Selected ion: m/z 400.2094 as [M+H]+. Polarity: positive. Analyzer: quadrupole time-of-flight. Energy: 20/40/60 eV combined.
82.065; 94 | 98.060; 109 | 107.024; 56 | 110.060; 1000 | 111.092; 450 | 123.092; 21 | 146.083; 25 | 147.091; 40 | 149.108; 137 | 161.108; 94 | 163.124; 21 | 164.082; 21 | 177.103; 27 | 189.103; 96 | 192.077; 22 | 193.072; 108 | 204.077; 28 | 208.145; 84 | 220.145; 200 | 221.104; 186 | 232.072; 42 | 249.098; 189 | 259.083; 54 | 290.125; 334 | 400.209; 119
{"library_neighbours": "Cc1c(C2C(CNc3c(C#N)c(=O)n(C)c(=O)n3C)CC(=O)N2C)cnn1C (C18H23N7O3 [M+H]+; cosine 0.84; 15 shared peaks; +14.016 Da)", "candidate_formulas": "C19H25N7O3 (+0.6 ppm), C16H34FN3O3S2 (-1.1 ppm), C11H29N9O5S (+2.2 ppm); 70 CHNOPSFCl formulas within 10 ppm", "formula": "C19H25N7O3", "groups": "lactam; nitrile; pyrazole; pyrimidine", "smiles": "Cc1nn(C)c(C)c1C1C(CNc2c(C#N)c(=O)n(C)c(=O)n2C)CC(=O)N1C"}
